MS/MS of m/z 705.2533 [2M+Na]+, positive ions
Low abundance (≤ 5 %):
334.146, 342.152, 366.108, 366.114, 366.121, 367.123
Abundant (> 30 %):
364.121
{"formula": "C17H19N5OS", "fragments": "364.121 C17H19N5NaOS+", "instrument": "Bruker timsTOF Pro 2", "collision_energy": "20 eV", "ccs": "256.2"}
